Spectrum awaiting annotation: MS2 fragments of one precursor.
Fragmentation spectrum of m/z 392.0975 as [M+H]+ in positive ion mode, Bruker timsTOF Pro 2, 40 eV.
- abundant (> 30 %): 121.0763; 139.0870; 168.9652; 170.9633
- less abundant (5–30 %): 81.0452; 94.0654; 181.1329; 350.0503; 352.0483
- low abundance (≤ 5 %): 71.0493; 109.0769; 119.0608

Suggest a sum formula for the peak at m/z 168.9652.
C7H6Br+
Precursor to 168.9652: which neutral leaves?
C11H17N3O2
Suggest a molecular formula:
C18H22BrN3O2
Substructures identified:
amide; benzene ring; pyrazole; aryl bromide
SMILES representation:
n1(C(C)C)cc(C2OCCC2C(=O)NCc2ccc(Br)cc2)cn1
